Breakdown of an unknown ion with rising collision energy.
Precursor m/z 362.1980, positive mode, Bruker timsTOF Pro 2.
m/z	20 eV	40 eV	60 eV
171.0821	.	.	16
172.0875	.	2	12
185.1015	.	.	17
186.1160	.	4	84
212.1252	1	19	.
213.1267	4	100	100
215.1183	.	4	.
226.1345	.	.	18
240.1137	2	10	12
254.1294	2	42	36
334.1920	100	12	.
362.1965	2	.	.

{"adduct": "[M+H]+", "fragments": "334.1920 C21H24N3O+, 254.1294 C15H16N3O+, 240.1137 C14H14N3O+, 226.1345 C14H16N3+, 186.1160 C12H14N2+, 172.0875 C10H10N3+", "formula": "C21H23N5O", "smiles": "C#CCCC1(CCC(=O)Nc2ccc(-c3cn4c(n3)CCCC4)cc2)N=N1"}
